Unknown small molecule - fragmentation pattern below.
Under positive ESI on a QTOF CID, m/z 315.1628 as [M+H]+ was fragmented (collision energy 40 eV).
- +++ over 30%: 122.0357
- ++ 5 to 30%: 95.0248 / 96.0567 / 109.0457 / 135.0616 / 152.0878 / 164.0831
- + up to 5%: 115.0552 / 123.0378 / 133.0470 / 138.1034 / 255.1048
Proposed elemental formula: C17H19FN4O
State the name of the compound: N-[(1R,2S)-2-(4-fluorophenyl)cyclopropyl]-6-methyl-4H,5H,6H,7H-pyrazolo[1,5-a]pyrimidine-3-carboxamide
In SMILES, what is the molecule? CC1CNc2c(C(=O)NC3CC3c3ccc(F)cc3)cnn2C1
